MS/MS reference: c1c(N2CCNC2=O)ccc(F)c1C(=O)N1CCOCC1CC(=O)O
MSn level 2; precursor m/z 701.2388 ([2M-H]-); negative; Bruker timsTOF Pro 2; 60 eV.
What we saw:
strong (>30%): 179.063 248.084
medium (5-30%): 159.055 306.125
Ion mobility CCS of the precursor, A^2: 243.8
